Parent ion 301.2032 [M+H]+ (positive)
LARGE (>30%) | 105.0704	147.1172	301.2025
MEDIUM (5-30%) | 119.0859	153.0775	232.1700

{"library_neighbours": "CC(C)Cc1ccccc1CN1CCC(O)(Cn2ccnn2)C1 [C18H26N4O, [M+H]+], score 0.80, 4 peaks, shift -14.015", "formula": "C17H24N4O", "precursor_ion": "C17H25N4O+", "smiles": "C1(c2nc[nH]n2)COCCN1Cc1ccccc1CC(C)C", "instrument": "Bruker timsTOF Pro 2", "collision_energy": "20 eV", "ccs": "171.6"}
